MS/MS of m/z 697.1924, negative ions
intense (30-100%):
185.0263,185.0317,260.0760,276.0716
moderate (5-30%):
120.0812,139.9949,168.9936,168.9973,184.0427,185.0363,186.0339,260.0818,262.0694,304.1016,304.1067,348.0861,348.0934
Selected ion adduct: [2M-H]-
Formula: C17H19NO5S
Connectivity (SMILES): CCOc1ccc(S(=O)(=O)N(C)c2ccc(C)cc2)cc1C(=O)O
Instrument: Bruker timsTOF Pro 2
Energy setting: 40 eV
CCS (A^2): 247.0
